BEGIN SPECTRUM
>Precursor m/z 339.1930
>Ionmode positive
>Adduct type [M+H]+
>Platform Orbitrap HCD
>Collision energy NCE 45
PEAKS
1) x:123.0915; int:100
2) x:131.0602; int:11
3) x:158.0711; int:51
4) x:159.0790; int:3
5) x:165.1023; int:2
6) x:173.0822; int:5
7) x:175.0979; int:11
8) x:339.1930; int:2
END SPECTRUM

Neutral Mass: 338.1855
Precursor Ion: C18H23N6O+
Fragments: 158.0711 C9H8N3+, 131.0602 C8H7N2+, 123.0915 C7H11N2+
Formula: C18H22N6O
Rdbe: 11
Groups: amide; pyridine; imidazole; pyrazole
Smiles: n1(C)nc(C)c(CCC(=O)NCc2ccc(-n3ccnc3)nc2)c1C
